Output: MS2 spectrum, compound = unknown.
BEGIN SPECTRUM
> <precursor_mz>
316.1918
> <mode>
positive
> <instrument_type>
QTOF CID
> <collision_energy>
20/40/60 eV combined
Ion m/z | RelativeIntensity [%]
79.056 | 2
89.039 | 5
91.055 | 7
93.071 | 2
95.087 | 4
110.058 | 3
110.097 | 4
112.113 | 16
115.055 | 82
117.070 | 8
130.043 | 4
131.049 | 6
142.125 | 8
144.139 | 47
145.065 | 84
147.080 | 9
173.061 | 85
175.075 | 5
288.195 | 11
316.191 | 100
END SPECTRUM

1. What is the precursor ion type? [M+H-NH3]+
2. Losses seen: CO (carbon monoxide) to 288.195
3. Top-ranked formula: C19H28N2O3
4. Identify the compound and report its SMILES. COCCC1CCN(C(=O)C2(N)CCc3c(OC)cccc32)CC1
